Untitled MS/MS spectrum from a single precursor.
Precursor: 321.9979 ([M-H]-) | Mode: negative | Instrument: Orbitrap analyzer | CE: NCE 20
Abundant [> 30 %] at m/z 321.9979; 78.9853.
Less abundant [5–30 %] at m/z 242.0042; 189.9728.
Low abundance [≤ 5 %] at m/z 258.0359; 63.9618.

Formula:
C11H14ClNO4S2
Q: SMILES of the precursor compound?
CC1(NS(=O)(=O)c2ccc(Cl)cc2)CCS(=O)(=O)C1
